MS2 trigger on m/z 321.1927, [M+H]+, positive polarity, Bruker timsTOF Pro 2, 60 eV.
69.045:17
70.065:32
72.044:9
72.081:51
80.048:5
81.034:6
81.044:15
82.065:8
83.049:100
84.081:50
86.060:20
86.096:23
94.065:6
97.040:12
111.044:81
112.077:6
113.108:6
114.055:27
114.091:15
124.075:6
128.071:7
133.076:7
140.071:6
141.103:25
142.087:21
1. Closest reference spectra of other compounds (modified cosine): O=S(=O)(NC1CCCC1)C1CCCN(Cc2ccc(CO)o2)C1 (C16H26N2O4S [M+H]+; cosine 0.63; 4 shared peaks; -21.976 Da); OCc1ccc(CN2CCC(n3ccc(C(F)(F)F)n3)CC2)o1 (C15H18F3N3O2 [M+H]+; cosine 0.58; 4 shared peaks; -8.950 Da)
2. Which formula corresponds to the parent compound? C16H24N4O3
3. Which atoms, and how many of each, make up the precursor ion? C16H25N4O3+
4. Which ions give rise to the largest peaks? 141.103 C7H13N2O+, 114.055 C5H8NO2+, 111.044 C6H7O2+, 86.096 C5H12N+, 84.081 C5H10N+, 83.049 C5H7O+, 72.081 C4H10N+, 70.065 C4H8N+
5. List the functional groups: amide, lactam, imidazole
6. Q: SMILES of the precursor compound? CCN1CCCN(C(=O)C2OCCC2Cn2ccnc2)CC1=O
7. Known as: rac-1-ethyl-4-[(2R,3R)-3-[(1H-imidazol-1-yl)methyl]oxolane-2-carbonyl]-1,4-diazepan-2-one
